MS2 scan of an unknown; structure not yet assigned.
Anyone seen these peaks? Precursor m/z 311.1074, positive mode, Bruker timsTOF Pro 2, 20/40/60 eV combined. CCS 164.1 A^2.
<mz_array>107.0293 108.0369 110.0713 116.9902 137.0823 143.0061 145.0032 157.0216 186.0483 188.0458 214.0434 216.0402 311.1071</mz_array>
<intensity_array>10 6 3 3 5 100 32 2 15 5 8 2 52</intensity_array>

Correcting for [M+H]+, the parent compound comes out at 311.1074 - 1.0073 = 310.1001 Da.
Only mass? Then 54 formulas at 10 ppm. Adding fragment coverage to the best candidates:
C9H13F3N6O3 0.0 ppm, 79%
C14H16ClFN4O +1.5 ppm, 99%
C13H16FN4O2P +2.0 ppm, 99%
Fragment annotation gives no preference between C14H16ClFN4O and C13H16FN4O2P; C14H16ClFN4O is the formula (+1.5 ppm, RDBE 8).
Diagnostic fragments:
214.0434 C10H10ClFNO+, loss of C4H7N3
186.0483 C9H10ClFN+, loss of C5H7N3O
143.0061 C7H5ClF+, loss of C7H12N4O
137.0823 C6H9N4+, loss of C8H8ClFO
108.0369 C7H5F+, loss of C7H12ClN4O
107.0293 C7H4F+, loss of C7H13ClN4O
Which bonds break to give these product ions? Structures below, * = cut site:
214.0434 *CN(CCO*)Cc1cc(F)ccc1Cl
143.0061 *Cc1cc(F)ccc1Cl
108.0369 *Cc1cc(F)ccc1*
107.0293 *Cc1cc(F)ccc1*
Spectrum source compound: Cc1n[nH]c(C2CN(Cc3cc(F)ccc3Cl)CCO2)n1, C14H16ClFN4O.
